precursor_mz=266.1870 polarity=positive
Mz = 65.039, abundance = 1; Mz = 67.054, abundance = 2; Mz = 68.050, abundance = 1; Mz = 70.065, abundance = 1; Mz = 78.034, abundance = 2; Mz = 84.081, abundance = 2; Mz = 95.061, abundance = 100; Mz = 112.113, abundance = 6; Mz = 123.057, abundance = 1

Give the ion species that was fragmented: [M+H]+
Neutral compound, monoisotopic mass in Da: 265.1790
Which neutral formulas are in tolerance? C7H23N9S (0.0 ppm), C14H23N3O2 (+2.6 ppm), C13H28ClNO2 (-4.3 ppm), C9H24ClN7 (+5.9 ppm), C7H20FN9O (+8.4 ppm); 7 CHNOPSFCl formulas within 10 ppm
Which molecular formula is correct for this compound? C14H23N3O2
Which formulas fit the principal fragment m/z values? 112.113 C7H14N+; 95.061 C5H7N2+
Structure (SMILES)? COCC1CCCCN(C(=O)Cc2cc(C)[nH]n2)C1
Instrument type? Bruker timsTOF Pro 2
CE: 60 eV
Collision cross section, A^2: 161.5
